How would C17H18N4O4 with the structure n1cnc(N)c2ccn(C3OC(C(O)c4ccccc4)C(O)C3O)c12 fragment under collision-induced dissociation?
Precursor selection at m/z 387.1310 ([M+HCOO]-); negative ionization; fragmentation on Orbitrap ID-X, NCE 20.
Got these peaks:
44.9977 | 31; 133.0516 | 100 C6H5N4-; 341.1242 | 38 C17H17N4O4-
